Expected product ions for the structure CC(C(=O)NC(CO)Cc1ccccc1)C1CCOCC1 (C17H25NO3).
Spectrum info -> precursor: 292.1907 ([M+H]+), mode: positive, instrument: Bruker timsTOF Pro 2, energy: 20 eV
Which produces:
83.0491 / 61 [C5H7O+], 91.0539 / 17 [C7H7+], 97.0646 / 46 [C6H9O+], 117.0699 / 37 [C9H9+], 134.0968 / 53 [C9H12N+], 141.0911 / 40 [C8H13O2+], 152.1075 / 100 [C9H14NO+], 292.1901 / 47 [C17H26NO3+]
Ion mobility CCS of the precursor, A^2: 167.6
